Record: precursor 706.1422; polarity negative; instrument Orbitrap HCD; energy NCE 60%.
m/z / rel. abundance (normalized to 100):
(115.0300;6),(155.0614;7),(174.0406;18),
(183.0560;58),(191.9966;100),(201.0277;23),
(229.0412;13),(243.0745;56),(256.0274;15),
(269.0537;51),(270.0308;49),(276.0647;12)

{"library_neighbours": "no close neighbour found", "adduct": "[M+HCOO]-", "formula": "C32H23ClF3N7O4", "fragments": "191.9966 C8H3ClN3O-; 183.0560 C11H7N2O-; 155.0614 C10H7N2-; 115.0300 C7H3N2-", "smiles": "O=C(Nc1cccc(-c2nc(-c3ccc(NC(=O)c4cccnc4)cc3Cl)no2)c1)Nc1ccc(NC(=O)C2CC2)c(C(F)(F)F)c1", "name": "EGFR-IN-8"}
